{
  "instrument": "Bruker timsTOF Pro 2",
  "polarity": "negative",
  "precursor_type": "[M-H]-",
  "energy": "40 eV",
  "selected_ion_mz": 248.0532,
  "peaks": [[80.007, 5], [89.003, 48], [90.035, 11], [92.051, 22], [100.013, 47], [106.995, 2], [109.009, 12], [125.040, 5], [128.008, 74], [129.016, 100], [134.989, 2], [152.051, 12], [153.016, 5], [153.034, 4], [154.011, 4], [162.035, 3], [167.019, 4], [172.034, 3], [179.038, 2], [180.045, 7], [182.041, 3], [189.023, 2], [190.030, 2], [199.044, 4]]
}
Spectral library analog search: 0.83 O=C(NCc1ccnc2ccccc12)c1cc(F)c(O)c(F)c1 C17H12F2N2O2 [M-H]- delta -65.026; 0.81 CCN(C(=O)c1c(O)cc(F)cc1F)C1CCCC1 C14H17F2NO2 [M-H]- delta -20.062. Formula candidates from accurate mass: C8H15N3O2S2 (-0.4 ppm), C13H9F2NO2 (+1.4 ppm), C5H13F2N3O4S (+4.0 ppm); 22 CHNOPSFCl formulas within 10 ppm. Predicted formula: C13H9F2NO2. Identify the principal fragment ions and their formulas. 129.016 C6H3F2O-; 128.008 C6H2F2O-; 100.013 C5H2F2-; 92.051 C6H6N-; 89.003 C6HO-. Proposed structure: C#CCN(CC#C)C(=O)c1c(O)cc(F)cc1F.
